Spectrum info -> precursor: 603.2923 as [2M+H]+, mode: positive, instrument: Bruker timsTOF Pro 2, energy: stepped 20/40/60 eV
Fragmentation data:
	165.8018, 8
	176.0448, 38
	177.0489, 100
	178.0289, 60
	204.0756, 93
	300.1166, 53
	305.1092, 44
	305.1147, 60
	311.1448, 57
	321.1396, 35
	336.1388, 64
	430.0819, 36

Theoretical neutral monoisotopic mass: 301.1426
Assign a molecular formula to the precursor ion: C32H39N6O6+
Formula: C16H19N3O3
Rings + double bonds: 9
Which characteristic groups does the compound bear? carboxylic acid, amide, benzene ring, pyrazole
Elucidated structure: CC(C)N(Cc1cnn(C)c1)C(=O)c1cccc(C(=O)O)c1
